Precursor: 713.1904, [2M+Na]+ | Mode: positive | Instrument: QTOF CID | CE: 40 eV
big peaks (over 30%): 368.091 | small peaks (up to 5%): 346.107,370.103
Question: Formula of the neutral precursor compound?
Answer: C18H16FNO5
